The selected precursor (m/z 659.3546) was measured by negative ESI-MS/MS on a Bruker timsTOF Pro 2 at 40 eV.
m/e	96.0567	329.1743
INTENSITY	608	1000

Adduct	[2M-H]-
Formula	C16H22N6O2
Groups	urea; pyridine; morpholine; pyrazole
Name	1-{[6-(2-methylmorpholin-4-yl)pyridin-3-yl]methyl}-3-[(1H-pyrazol-3-yl)methyl]urea
Smiles	CC1CN(c2ccc(CNC(=O)NCc3cc[nH]n3)cn2)CCO1
